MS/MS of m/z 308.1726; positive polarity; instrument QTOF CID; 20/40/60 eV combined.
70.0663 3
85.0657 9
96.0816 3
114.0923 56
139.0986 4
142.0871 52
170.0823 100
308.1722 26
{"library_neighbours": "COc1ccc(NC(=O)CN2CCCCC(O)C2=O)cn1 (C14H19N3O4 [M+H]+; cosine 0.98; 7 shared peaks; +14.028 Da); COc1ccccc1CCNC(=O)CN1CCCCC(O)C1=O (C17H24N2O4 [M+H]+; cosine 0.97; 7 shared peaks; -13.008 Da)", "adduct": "[M+H]+", "formula": "C14H21N5O3", "fragments": "170.0823 C8H12NO3+, 142.0871 C7H12NO2+, 139.0986 C6H11N4+, 114.0923 C6H12NO+, 85.0657 C5H9O+", "smiles": "n12nc(C)nc1CN(C(=O)CN1CCCCC(O)C1=O)CC2"}
